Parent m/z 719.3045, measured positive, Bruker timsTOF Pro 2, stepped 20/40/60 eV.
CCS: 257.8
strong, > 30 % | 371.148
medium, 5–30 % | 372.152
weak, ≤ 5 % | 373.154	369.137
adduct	[2M+Na]+
neutral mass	348.1586
formula	C20H20N4O2
fragments	371.148 C20H20N4NaO2+
